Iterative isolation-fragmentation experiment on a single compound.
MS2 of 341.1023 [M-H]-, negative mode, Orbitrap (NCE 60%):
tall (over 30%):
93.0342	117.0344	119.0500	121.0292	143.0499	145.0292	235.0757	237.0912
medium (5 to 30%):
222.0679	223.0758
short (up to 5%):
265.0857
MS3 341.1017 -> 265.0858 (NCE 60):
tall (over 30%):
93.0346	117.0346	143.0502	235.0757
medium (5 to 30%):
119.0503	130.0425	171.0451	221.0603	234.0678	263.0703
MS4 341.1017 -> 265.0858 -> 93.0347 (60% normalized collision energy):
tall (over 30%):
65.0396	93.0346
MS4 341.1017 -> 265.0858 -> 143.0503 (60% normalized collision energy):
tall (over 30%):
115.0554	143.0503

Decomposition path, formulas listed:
C19H17O6- -(C2H4O3)-> C17H13O3- -(C11H8O2)-> C6H5O-
C19H17O6- -(C2H4O3)-> C17H13O3- -(C7H6O2)-> C10H7O-
formula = C19H18O6
class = Benzenoids > Phenols > 1-hydroxy-2-unsubstituted benzenoids
smiles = COC(=O)C1C(c2ccc(O)cc2)C(C(=O)O)C1c1ccc(O)cc1
